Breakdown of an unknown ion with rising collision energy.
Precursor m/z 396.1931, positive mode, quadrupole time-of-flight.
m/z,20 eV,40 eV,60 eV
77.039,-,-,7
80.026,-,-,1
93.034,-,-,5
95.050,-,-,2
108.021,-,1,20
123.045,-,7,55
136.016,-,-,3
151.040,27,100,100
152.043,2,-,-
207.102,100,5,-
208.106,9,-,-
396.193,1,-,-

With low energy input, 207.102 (C12H15O3+) is the prominent product ion; with high energy input, 151.040 (C8H7O3+) is.
ADDUCT	[M+H]+
FRAGMENTS	207.102 C12H15O3+, 151.040 C8H7O3+, 123.045 C7H7O2+
FORMULA	C22H25N3O4
SMILES	O(C)c1cc(C(=O)NCc2noc(-c3ccccc3C)n2)ccc1OCC(C)C
NAME	3-methoxy-N-{[5-(2-methylphenyl)-1,2,4-oxadiazol-3-yl]methyl}-4-(2-methylpropoxy)benzamide
